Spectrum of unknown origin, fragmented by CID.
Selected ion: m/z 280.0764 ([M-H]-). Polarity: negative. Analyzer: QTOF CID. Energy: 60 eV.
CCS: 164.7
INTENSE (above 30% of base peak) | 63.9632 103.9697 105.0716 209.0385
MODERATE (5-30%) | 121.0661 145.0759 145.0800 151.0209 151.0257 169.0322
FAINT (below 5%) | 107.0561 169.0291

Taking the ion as [M-H]-, the neutral mass is 280.0764 + 1.0073 = 281.0837 Da.
Within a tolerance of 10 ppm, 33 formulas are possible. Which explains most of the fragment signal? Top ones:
C12H15N3O3S +0.9 ppm, 99%
C9H16FN3O4S -3.1 ppm, 78%
C7H15F4N3O2S +5.6 ppm, 98%
Equal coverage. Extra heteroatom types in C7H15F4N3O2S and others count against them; C12H15N3O3S stands (+0.9 ppm, RDBE 7).
Annotated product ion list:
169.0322 C8H9O2S-, loss of C4H5N3O
151.0209 C8H7OS-, loss of C4H7N3O2
105.0716 C8H9-, loss of C4H5N3O3S
63.9632 O2S-, loss of C12H14N3O
Fragment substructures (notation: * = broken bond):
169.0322 *S(=O)(=O)c1ccc(C)cc1C
105.0716 *c1ccc(C)cc1C
So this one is N-(5-ethyl-1,3,4-oxadiazol-2-yl)-2,4-dimethylbenzene-1-sulfonamide, C12H15N3O3S, with SMILES CCc1nnc(NS(=O)(=O)c2ccc(C)cc2C)o1.
